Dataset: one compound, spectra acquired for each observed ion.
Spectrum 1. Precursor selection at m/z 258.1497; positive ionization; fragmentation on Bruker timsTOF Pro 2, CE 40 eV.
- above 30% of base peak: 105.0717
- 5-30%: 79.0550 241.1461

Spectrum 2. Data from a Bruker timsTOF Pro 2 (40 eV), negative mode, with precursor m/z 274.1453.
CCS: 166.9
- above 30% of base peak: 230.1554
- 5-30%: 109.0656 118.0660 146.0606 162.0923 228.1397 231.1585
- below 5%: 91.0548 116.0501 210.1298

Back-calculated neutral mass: 275.1530 from 258.1497 as [M+H-H2O]+; 275.1526 from 274.1453 as [M-H]-.
Question: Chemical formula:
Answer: C16H21NO3
Question: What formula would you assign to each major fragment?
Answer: from the [M-H]- precursor, 230.1554 C15H20NO-, 228.1397 C15H18NO-, 162.0923 C10H12NO-, 146.0606 C9H8NO-, 118.0660 C8H8N-
Question: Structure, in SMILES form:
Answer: c1c(C)cccc1CNC(=O)C1CCCC(C(=O)O)C1
Question: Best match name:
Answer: 3-{[(3-methylphenyl)methyl]carbamoyl}cyclohexane-1-carboxylic acid
